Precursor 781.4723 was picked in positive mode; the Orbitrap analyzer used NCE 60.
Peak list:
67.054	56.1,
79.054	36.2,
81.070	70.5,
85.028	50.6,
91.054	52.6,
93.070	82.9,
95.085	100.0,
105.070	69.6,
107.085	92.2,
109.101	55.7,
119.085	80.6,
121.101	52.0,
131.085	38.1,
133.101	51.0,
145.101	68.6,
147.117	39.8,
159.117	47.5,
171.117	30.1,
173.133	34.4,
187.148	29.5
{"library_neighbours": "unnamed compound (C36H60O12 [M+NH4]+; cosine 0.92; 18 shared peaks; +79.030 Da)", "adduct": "[M+H-H2O]+", "neutral_mass": "798.4766", "formula": "C42H70O14", "fragments": "145.101 C11H13+, 119.085 C9H11+, 107.085 C8H11+, 105.070 C8H9+, 95.085 C7H11+, 93.070 C7H9+, 81.070 C6H9+, 67.054 C5H7+", "rdbe": "8", "class": "Lipids and lipid-like molecules > Steroids and steroid derivatives > Steroidal glycosides", "smiles": "CC(=CCCC(CO)C1CCC2(C)C3CCC4C(C)(C)C(OC5OC(CO)C(O)C(O)C5O)CC(O)C45CC35CCC12C)COC1OC(CO)C(O)C(O)C1O"}
